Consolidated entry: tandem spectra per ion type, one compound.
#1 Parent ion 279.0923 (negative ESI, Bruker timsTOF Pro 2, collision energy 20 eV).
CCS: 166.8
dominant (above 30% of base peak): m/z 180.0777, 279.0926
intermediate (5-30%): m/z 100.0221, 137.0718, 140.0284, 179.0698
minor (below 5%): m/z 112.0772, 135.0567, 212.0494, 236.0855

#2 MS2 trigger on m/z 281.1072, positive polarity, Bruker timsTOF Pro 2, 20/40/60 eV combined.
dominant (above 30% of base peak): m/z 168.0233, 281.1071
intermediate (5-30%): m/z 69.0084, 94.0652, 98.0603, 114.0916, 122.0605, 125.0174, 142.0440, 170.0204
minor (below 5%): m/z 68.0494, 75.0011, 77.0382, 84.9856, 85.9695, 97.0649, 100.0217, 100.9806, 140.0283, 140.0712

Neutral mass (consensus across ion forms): 280.0996 from 279.0923 as [M-H]-, 280.0999 from 281.1072 as [M+H]+
What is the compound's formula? C12H16N4O2S. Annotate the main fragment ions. from the [M-H]- precursor, 140.0284 C5H6N3S-, 137.0718 C7H9N2O-, 135.0567 C7H7N2O-. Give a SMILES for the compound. O=C(Nc1nnc(C2CC2)s1)N1CCC2CC2(O)C1.
